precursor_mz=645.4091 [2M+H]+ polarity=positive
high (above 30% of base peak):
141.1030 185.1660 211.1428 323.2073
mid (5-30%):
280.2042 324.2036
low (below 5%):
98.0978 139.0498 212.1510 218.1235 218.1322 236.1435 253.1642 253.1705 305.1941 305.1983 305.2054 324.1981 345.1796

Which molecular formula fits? C16H26N4O3
MS2 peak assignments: 323.2073 C16H27N4O3+; 211.1428 C11H19N2O2+; 141.1030 C7H13N2O+
IHD? 6
SMILES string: Cc1noc(C)c1NC(=O)N1CCCC(CNC(=O)C(C)C)C1
Instrument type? Bruker timsTOF Pro 2
Which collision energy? 40 eV
CCS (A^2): 254.8
